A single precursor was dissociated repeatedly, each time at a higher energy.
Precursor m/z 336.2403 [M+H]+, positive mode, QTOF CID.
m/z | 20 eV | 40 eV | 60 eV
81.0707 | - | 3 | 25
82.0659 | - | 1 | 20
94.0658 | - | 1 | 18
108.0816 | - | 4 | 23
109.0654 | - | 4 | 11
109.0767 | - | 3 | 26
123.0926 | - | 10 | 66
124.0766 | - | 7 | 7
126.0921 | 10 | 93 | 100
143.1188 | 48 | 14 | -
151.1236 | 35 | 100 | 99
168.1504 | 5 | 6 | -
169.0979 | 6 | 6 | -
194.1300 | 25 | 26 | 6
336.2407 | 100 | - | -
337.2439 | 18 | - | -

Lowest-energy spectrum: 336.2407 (C17H30N5O2+) on top. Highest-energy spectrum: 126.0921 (C7H12NO+) on top.
Composition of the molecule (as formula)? C17H29N5O2. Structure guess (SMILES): Cc1nn(C)c(C)c1CC(C)NC(=O)N1CCCC(CC(N)=O)C1. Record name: 3-(carbamoylmethyl)-N-[1-(1,3,5-trimethyl-1H-pyrazol-4-yl)propan-2-yl]piperidine-1-carboxamide.
